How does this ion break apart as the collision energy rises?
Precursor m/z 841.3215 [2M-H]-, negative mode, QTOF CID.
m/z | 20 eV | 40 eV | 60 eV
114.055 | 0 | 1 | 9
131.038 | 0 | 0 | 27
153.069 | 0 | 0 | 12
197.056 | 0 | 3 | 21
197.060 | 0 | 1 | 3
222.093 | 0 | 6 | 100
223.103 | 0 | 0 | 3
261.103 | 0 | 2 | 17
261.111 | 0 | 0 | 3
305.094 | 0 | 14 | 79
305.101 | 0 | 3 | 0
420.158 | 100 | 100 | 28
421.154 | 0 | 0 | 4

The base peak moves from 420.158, C23H22N3O5-, at the lowest energy to 222.093, C15H12NO-, at the highest.
formula: C23H23N3O5
smiles: c1ccc(CN2C(=O)c3ccccc3C2C(=O)NCC(=O)N2CCCC2C(=O)O)cc1
